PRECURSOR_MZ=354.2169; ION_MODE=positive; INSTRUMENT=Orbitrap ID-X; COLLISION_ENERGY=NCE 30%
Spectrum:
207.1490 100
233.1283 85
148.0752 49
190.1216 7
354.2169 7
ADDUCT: [M+H]+
FORMULA: C21H27N3O2
SMILES: COc1ccccc1N1CCC(CNC(=O)c2cc3c([nH]2)CCCC3)C1
